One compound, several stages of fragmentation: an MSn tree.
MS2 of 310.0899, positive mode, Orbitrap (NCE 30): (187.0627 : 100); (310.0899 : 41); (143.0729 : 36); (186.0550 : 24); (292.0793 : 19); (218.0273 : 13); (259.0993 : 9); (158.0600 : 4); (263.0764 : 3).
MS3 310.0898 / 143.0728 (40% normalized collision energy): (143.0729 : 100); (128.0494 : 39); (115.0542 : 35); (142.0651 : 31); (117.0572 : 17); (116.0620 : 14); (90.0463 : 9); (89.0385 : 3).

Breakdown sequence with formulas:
C18H16NO2S+, minus C8H7O2S gives C10H9N+
- Precursor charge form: [M+H]+
- Neutral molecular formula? C18H15NO2S
- Top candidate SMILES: c1ccc2cc(C(=O)O)c(CSc3ccc(C)cc3)nc2c1
